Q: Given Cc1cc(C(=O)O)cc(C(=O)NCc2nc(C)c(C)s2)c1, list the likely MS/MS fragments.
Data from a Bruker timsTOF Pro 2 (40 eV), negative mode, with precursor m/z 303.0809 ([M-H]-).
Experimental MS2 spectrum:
m/z | I(rel) [%] | assignment
85.012 | 100 | 
134.060 | 69 | C8H8NO-
124.022 | 25 | C6H6NS-
69.989 | 16 | 
133.053 | 6 | C8H7NO-
78.034 | 4 | 
112.022 | 3 | C5H6NS-
CCS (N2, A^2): 186.7
